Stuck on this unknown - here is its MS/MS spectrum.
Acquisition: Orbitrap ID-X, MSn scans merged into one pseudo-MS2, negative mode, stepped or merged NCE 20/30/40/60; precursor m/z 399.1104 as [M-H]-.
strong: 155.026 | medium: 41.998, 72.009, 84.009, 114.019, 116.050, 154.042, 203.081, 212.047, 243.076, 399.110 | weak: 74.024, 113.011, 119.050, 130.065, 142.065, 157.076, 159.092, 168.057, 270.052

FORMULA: C21H21ClN2O4
SMILES: O(CC(=O)NC(Cc1c[nH]c2ccccc12)C(=O)O)c1cc(C)c(Cl)c(C)c1
